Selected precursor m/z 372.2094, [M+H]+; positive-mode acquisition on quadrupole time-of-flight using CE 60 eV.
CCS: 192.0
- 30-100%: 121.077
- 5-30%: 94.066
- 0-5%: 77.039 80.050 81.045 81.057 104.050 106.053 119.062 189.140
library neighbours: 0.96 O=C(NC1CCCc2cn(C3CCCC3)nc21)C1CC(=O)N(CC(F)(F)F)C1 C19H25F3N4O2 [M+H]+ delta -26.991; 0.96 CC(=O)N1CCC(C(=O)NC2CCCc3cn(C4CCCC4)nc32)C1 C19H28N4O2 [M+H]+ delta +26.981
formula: C21H26FN3O2
fragments: 121.077 C7H9N2+, 104.050 C7H6N+, 77.039 C6H5+
groups: amide, methoxy, benzene ring, pyrazole, aryl fluoride
smiles: n1c2c(cn1C1CCCC1)CCCC2NC(=O)Cc1ccc(OC)c(F)c1
